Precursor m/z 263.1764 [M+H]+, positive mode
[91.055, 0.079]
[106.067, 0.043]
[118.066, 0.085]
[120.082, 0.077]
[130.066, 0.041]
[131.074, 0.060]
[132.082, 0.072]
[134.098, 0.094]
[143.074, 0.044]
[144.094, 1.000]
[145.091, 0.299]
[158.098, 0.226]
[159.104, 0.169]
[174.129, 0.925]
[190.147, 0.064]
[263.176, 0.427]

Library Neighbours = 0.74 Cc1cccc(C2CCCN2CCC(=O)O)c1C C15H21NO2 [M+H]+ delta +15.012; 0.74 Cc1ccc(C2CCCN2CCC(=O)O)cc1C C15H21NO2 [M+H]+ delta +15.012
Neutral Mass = 262.1681
Formula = C15H22N2O2
Precursor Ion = C15H23N2O2+
Diagnostic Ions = 91.055 = benzyl/tropylium
Groups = amide, methoxy, aniline nitrogen, benzene ring
Name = 1-(3-ethyl-1-methyl-2,3,4,5-tetrahydro-1H-1,4-benzodiazepin-4-yl)-2-methoxyethan-1-one
Smiles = CCC1CN(C)c2ccccc2CN1C(=O)COC
Instrument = Bruker timsTOF Pro 2
Collision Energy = stepped 20/40/60 eV
Ccs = 158.0
